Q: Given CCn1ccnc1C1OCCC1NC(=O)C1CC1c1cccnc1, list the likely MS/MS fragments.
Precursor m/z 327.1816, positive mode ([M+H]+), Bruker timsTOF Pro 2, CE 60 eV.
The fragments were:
91.0540;1.000, 109.0760;0.291, 117.0575;0.984, 118.0653;0.888, 137.1078;0.302, 146.0603;0.455
164.1188;0.225
Ion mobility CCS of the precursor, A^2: 185.4
